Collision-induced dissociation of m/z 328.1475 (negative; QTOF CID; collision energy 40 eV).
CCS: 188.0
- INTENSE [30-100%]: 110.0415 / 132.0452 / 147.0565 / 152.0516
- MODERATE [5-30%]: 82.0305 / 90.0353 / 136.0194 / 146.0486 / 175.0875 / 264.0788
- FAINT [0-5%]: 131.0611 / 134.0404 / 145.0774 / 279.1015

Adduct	[M-H]-
Neutral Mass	329.1540
Precursor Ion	C18H19FN3O2-
Fragments	152.0516 C8H7FNO-, 147.0565 C8H7N2O-, 132.0452 C8H6NO-
Formula	C18H20FN3O2
Rdbe	10
Groups	amide, aniline nitrogen, benzene ring, aryl fluoride
Smiles	c1c(NC(C)=O)ccc(F)c1C(=O)Nc1ccc(C)cc1NCC
